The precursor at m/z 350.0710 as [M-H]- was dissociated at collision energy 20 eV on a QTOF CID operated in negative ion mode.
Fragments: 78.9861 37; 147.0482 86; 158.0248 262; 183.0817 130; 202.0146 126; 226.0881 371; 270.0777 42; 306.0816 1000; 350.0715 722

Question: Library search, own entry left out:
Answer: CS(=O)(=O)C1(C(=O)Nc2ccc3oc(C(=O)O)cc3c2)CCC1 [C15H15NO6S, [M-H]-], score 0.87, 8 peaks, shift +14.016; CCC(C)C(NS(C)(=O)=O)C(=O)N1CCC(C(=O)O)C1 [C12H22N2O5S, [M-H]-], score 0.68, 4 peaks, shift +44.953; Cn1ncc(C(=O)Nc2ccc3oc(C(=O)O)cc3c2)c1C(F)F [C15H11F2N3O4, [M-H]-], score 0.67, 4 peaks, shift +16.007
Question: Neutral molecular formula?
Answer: C16H17NO6S
Question: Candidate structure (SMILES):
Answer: c1(NC(=O)C2(S(C)(=O)=O)CCCC2)ccc2oc(C(=O)O)cc2c1
